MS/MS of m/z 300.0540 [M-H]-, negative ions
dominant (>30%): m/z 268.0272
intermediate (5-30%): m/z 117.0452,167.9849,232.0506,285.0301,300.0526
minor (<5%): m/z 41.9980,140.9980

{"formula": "C15H12ClN3O2", "neutral_losses": "CH3 (a methyl radical) to 285.0301, CH4O (methanol) to 268.0272", "rdbe": "11", "name": "N-(5-chloro-2-methoxyphenyl)-1H-indazole-3-carboxamide", "smiles": "c1ccc2c(C(=O)Nc3cc(Cl)ccc3OC)n[nH]c2c1", "instrument": "Orbitrap ID-X", "collision_energy": "30% (normalized)"}
